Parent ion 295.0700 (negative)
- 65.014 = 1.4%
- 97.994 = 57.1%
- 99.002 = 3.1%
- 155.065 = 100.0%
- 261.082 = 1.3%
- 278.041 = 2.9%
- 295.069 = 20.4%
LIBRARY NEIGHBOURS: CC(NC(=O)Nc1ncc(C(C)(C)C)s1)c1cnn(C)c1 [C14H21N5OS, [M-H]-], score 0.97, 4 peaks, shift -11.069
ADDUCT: [M-H]-
FORMULA: C12H16N4OS2
FRAGMENTS: 155.065 C7H11N2S-, 99.002 C3H3N2S-, 97.994 C3H2N2S-
SMILES: c1(C(C)(C)C)cnc(NC(=O)NCc2nccs2)s1
NAME: 3-(5-tert-butyl-1,3-thiazol-2-yl)-1-[(1,3-thiazol-2-yl)methyl]urea
INSTRUMENT: Bruker timsTOF Pro 2
COLLISION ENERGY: stepped 20/40/60 eV
CCS: 174.2
